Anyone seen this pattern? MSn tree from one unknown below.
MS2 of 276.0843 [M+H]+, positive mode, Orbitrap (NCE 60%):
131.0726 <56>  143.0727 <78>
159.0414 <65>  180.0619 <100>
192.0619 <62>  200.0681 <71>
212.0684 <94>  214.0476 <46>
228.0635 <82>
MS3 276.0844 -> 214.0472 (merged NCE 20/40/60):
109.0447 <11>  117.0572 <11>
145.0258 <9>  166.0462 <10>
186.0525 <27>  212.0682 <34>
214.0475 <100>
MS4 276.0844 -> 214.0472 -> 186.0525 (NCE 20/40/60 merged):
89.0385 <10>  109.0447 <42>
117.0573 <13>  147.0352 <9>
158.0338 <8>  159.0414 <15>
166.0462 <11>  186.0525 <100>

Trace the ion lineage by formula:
C12H13F3NO3+ -(C2H6O2)-> C10H7F3NO+ -(CO)-> C9H7F3N+
Suggest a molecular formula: C12H12F3NO3. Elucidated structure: O=C(O)c1cc(C(F)(F)F)ccc1N1CCOCC1.
